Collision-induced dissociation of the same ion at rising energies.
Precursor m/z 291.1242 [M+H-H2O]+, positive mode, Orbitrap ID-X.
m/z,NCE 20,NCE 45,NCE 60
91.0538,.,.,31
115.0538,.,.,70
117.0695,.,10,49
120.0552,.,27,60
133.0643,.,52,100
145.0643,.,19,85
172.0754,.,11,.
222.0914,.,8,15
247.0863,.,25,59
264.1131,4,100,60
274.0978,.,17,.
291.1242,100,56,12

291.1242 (C17H15N4O+) is most intense at low collision energy but is overtaken by 133.0643 (C9H9O+) at high collision energy.
1. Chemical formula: C17H16N4O2
2. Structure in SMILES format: OC(CNc1ncnc2ncccc12)c1ccc2c(c1)CCO2
